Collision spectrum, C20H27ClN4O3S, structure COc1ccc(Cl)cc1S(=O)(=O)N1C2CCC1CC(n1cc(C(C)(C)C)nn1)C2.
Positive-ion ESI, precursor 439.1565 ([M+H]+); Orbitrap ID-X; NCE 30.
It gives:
strong (>30%): 314.0610 [C14H17ClNO3S+] 93.0693 [C7H9+]
medium (5-30%): 439.1530 126.1017 151.0750 222.9827
